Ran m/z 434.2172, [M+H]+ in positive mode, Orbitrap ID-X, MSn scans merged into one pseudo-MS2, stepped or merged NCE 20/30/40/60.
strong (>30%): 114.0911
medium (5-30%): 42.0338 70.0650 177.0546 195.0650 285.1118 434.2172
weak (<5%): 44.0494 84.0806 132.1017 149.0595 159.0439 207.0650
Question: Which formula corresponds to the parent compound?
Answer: C23H31NO7
Question: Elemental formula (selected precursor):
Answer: C23H32NO7+
Question: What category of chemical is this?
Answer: Organoheterocyclic compounds > Isocoumarans > Isobenzofuranones
Question: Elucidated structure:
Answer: COc1c(C)c2c(c(O)c1CC=C(C)CCC(=O)OCCN1CCOCC1)C(=O)OC2
Question: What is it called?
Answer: mycophenolate mofetil
